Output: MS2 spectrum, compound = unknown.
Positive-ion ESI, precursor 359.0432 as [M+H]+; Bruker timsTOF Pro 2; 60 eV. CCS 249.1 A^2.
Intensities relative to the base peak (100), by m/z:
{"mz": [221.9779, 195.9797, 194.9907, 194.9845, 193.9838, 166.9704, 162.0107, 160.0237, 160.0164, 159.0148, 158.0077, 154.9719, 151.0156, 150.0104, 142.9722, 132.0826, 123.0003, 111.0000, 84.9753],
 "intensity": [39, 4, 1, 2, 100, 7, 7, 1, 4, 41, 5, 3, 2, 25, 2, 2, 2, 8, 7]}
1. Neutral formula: C15H13ClF2N2O2S
2. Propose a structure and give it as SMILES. O=C(c1csc(-c2cccc(Cl)c2)n1)N1CCOC(C(F)F)C1
